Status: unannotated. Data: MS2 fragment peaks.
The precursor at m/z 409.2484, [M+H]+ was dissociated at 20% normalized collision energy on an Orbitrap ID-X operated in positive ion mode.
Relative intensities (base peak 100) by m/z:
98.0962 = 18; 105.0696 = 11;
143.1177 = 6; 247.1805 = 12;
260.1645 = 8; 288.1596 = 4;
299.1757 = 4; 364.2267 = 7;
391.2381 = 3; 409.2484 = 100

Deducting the [M+H]+ adduct from the precursor gives 409.2484 - 1.0073 = 408.2411 Da.
Against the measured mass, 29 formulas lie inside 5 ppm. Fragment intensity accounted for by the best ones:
C25H32N2O3 -0.4 ppm, 100%
C20H33ClN6O +1.7 ppm, 100%
C18H32N8OS -2.1 ppm, 100%
C19H33N6O2P +2.1 ppm, 95%
Parsimony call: C25H32N2O3 (-0.4 ppm, RDBE 11) beats C20H33ClN6O, which covers the fragments equally but needs more heteroatom kinds.
Interpreting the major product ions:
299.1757 C18H23N2O2+, loss of C7H10O
288.1596 C17H22NO3+, loss of C8H11N
260.1645 C16H22NO2+, loss of C9H11NO
247.1805 C15H23N2O+, loss of C10H10O2
143.1177 C7H15N2O+, loss of C18H18O2
105.0696 C8H9+, loss of C17H24N2O3
98.0962 C6H12N+, loss of C19H21NO3
Which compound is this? 1-[3-(4-METHOXYPHENYL)PROPANOYL]-3-METHYL-N-[(2-METHYLPHENYL)METHYL]PIPERIDINE-3-CARBOXAMIDE, C25H32N2O3, SMILES COc1ccc(CCC(=O)N2CCCC(C)(C(=O)NCc3ccccc3C)C2)cc1.
